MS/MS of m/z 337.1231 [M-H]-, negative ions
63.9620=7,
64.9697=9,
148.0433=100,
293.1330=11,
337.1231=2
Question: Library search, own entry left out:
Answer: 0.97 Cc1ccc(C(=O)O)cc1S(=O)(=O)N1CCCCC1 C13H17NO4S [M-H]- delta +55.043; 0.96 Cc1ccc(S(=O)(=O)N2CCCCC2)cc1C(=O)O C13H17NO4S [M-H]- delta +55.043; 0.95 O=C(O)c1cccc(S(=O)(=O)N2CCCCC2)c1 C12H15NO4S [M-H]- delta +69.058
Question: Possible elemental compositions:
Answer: C16H22N2O4S (+1.0 ppm), C9H19F5N6S (-2.5 ppm), C13H20F6O3 (-3.8 ppm), C14H27O5PS (-3.9 ppm), C13H20F2N2O6 (+4.2 ppm); 34 CHNOPSFCl formulas within 5 ppm
Question: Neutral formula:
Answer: C16H22N2O4S
Question: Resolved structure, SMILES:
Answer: O=C(O)C1CCCN(S(=O)(=O)N(Cc2ccccc2)C2CC2)C1
Question: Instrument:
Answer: Orbitrap ID-X
Question: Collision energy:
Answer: NCE 30
